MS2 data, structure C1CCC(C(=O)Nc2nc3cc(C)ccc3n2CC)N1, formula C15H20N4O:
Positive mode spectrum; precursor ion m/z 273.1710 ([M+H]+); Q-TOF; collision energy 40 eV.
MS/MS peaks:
# BIG PEAKS, > 30 %
176.1188 [C10H14N3+]
# MID-SIZE PEAKS, 5–30 %
70.0664 [C4H8N+] / 147.0799 / 148.0876 [C8H10N3+]
# SMALL PEAKS, ≤ 5 %
133.0644 / 146.0720 [C8H8N3+] / 161.0957
